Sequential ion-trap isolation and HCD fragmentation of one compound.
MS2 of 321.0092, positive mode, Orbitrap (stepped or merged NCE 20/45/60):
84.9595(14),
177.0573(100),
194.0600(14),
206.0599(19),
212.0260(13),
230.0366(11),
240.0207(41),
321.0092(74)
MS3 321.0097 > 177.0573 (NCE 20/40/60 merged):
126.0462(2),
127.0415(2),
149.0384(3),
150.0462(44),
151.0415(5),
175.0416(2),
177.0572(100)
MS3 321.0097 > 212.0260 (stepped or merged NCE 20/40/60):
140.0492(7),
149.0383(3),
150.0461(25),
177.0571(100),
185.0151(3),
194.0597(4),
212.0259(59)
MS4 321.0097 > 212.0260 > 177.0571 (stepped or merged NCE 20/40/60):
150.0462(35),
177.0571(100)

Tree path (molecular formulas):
C14H10ClN2O3S+ -(CH3ClNO3S)-> C13H7N+
C14H10ClN2O3S+ -(CH3NO3S)-> C13H7ClN+ -(Cl)-> C13H7N+
1. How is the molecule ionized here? [M+H-H2O]+
2. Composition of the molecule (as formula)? C14H11ClN2O4S
3. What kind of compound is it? Isoindolines
4. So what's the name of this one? chlorthalidone
5. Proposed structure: NS(=O)(=O)c1cc(C2(O)NC(=O)c3ccccc32)ccc1Cl
